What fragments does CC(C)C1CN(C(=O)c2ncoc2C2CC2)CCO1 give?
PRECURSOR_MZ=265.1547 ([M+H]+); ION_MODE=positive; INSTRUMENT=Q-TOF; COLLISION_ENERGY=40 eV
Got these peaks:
large, >30%: 80.0503 [C5H6N+] / 108.0450 [C6H6NO+] / 136.0401 [C7H6NO2+]. medium, 5-30%: 94.0296 [C5H4NO+] / 135.0560 [C7H7N2O+] / 179.0821 [C9H11N2O2+]. small, <5%: 69.0343 [C4H5O+] / 78.0345 [C5H4N+] / 81.0343 [C5H5O+] / 180.0663 [C9H10NO3+].
CCS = 160.1
